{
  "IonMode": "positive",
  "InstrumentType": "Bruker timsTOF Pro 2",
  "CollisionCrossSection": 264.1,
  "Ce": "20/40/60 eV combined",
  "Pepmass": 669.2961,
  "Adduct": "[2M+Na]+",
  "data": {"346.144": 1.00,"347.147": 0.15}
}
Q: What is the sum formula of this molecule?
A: C17H22FNO4
Q: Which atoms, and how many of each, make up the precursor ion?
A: C34H44F2N2NaO8+
